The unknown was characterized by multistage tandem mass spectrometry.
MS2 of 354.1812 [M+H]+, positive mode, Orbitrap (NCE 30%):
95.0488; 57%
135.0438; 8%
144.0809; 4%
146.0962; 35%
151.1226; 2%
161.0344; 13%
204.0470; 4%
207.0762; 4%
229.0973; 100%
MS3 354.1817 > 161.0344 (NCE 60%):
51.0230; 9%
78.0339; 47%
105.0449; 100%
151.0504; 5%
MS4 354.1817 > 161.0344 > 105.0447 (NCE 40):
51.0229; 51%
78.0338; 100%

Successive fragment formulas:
C20H24N3O3+ -(C12H19NO)-> C8H5N2O2+ -(C2O2)-> C6H5N2+
Formula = C20H23N3O3
Smiles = Cc1ccoc1CN(C)C(=O)c1ccc2c(c1)[nH]c(=O)n2C1CCCC1
